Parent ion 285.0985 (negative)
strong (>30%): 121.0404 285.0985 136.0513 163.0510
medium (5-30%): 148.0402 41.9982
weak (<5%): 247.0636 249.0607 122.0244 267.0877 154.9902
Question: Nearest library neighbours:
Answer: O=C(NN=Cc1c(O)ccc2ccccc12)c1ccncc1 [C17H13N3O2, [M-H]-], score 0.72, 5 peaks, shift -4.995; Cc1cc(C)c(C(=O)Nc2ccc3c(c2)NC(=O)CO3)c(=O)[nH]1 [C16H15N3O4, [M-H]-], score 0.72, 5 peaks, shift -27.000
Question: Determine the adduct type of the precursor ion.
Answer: [M-H]-
Question: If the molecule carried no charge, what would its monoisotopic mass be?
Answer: 286.1066
Question: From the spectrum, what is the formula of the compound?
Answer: C14H14N4O3
Question: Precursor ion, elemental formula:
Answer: C14H13N4O3-
Question: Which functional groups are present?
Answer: amide, alcohol, pyridine
Question: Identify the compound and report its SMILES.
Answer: Cc1ncc(CO)c(C=NNC(=O)c2ccncc2)c1O
Question: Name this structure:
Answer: Pyridoxal isonicotinoyl hydrazone
Question: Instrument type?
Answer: Orbitrap ID-X
Question: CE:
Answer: NCE 20
